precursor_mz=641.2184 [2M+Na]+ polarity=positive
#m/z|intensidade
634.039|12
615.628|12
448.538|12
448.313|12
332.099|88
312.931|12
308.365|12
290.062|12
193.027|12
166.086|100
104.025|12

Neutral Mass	309.1147
Formula	C14H19N3O3S
Groups	ester, methoxy, urea, thioether, pyridine, piperidine
Smiles	COC(=O)C1CCCN(C(=O)Nc2ccc(SC)cn2)C1
Instrument	Bruker timsTOF Pro 2
Collision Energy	40 eV
Ccs	246.8
